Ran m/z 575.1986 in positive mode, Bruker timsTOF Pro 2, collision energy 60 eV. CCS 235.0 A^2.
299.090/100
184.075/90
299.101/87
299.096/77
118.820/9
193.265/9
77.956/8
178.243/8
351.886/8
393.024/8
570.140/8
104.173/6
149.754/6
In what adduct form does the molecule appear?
[2M+Na]+
What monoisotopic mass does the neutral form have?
276.1045
Formula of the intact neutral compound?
C13H16N4OS
Functional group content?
amide, thioether, benzene ring
Best-matching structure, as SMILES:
O=C(C(C)Sc1nncn1C)N(C)c1ccccc1
